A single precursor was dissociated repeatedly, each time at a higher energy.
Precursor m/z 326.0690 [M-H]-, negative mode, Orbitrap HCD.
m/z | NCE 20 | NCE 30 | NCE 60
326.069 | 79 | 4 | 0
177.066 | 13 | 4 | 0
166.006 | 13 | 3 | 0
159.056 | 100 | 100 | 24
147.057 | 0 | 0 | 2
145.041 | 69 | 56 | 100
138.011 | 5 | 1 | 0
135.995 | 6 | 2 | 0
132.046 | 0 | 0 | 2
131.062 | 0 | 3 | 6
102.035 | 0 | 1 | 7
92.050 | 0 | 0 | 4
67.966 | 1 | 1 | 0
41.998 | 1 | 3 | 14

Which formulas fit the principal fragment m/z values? 145.041 C8H5N2O-, 41.998 CNO-. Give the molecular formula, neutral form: C17H14ClN3O2. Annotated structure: O=C(Cn1cnc2ccccc2c1=O)NCc1ccc(Cl)cc1.
